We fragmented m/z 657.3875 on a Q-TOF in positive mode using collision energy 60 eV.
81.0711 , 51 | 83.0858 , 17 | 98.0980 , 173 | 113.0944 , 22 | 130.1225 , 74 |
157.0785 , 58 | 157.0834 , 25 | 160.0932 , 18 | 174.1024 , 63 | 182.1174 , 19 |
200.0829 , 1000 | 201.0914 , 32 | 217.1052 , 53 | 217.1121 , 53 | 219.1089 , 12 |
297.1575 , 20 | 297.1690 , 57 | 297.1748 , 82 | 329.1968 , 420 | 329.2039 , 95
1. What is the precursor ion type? [2M+H]+
2. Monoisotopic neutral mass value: 328.1899
3. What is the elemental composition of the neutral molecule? C18H24N4O2
4. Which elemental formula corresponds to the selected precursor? C36H49N8O4+
5. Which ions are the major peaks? 329.1968 C18H25N4O2+, 200.0829 C11H10N3O+, 98.0980 C6H12N+
6. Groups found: methoxy; urea; benzene ring; imidazole
7. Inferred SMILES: COC1CCCCC1NC(=O)NCc1cccc(-n2ccnc2)c1
